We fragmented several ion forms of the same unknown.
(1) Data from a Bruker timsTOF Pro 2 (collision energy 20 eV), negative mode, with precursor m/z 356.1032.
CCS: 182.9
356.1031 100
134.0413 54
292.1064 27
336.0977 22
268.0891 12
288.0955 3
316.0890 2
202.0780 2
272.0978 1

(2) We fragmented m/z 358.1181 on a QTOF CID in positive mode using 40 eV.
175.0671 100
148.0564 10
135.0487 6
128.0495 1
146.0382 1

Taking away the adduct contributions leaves 357.1105 from 356.1032 as [M-H]-; 357.1108 from 358.1181 as [M+H]+.
1. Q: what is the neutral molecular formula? C16H15F4N3O2
2. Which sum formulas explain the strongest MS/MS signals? from the [M-H]- precursor, 336.0977 C16H13F3N3O2-; 292.1064 C15H13F3N3-; 288.0955 C15H12F2N3O-; 268.0891 C15H11FN3O-
3. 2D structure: n1c(CN2CC(C(=O)O)C(C(F)(F)F)C2)ccn1-c1ccc(F)cc1
